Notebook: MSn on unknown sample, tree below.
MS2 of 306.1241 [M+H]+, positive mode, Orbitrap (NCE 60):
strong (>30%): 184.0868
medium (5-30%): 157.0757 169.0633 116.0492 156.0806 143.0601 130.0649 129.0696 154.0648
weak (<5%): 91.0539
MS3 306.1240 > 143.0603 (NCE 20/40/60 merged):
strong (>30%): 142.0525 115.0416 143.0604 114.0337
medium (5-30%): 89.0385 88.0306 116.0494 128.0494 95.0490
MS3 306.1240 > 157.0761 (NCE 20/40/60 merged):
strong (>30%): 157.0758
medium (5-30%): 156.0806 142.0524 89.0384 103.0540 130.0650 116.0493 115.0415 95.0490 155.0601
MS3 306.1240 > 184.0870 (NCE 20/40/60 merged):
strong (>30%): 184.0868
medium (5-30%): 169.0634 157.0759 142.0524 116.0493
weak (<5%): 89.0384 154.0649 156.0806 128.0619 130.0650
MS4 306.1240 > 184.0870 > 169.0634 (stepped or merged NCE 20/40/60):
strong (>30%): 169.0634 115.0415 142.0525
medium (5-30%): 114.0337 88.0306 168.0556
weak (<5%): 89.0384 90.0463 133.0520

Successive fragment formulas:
C18H16N3O2+ -(C9H9NO2)-> C9H7N2+
C18H16N3O2+ -(C8H7NO2)-> C10H9N2+
C18H16N3O2+ -(C7H6O2)-> C11H10N3+ -(CH3)-> C10H7N3+
formula	C18H15N3O2
smiles	Cc1cc2n(n1)C(c1ccc3c(c1)OCO3)Nc1ccccc1-2
